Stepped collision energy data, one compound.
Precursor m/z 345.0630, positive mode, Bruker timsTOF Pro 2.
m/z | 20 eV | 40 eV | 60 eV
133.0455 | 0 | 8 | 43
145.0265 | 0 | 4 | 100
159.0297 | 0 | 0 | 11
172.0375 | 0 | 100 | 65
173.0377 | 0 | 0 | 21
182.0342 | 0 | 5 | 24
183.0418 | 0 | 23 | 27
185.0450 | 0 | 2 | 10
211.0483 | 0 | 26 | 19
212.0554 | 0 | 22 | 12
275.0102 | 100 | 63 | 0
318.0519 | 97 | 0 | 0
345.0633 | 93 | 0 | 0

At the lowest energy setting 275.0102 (C10H6F3N2O2S+) is the base peak; at the highest, 145.0265 (C7H4F3+) is.
Which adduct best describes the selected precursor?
[M+H]+
Major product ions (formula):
318.0519 C12H11F3N3O2S+; 275.0102 C10H6F3N2O2S+; 211.0483 C10H6F3N2+; 145.0265 C7H4F3+
What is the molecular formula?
C13H11F3N4O2S
Output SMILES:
CN(CC#N)S(=O)(=O)c1cnn(-c2cccc(C(F)(F)F)c2)c1
